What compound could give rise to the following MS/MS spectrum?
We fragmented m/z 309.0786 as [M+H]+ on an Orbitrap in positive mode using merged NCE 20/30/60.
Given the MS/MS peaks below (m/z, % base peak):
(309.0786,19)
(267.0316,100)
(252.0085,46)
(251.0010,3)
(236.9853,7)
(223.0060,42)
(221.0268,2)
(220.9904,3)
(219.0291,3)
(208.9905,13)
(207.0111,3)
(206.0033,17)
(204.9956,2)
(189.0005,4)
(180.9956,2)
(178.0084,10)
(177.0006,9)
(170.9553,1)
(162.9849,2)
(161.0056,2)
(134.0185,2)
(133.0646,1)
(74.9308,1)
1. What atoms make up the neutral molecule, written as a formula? C15H16O5S
2. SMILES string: COc1ccc2cc(C(=O)OC(C)C)sc(=O)c2c1OC
